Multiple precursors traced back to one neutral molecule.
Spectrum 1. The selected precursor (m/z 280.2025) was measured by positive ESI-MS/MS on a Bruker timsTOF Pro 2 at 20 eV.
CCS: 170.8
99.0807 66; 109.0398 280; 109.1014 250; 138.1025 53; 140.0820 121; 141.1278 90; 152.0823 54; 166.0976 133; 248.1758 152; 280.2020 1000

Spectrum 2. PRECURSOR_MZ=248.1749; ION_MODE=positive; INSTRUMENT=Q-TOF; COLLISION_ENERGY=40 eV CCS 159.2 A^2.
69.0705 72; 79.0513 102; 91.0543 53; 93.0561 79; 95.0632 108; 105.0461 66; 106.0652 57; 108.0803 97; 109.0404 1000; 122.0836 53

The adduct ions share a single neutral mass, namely 279.1952 from 280.2025 as [M+H]+; 279.1938 from 248.1749 as [M+H-CH3OH]+.
Q: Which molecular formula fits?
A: C15H25N3O2
Q: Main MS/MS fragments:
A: from the [M+H]+ precursor, 248.1758 C14H22N3O+; 166.0976 C8H12N3O+; 140.0820 C6H10N3O+; 109.1014 C8H13+; 109.0398 C5H5N2O+
Q: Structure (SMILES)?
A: CCC1(CC)C(OC)CC1N(C)C(=O)c1ccnn1C
Q: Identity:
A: N-(2,2-diethyl-3-methoxycyclobutyl)-N,1-dimethyl-1H-pyrazole-5-carboxamide
